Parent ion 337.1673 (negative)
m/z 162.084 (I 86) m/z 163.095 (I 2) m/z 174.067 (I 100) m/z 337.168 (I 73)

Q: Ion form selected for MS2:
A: [M-H]-
Q: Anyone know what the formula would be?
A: C19H22N4O2
Q: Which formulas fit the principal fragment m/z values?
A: 174.067 C9H8N3O-
Q: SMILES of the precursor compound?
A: Cc1nc2cc(=O)[nH]n2c(C)c1CNC(=O)C(C)Cc1ccccc1
Q: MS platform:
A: Bruker timsTOF Pro 2
Q: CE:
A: 20 eV
Q: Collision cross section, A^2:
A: 182.1
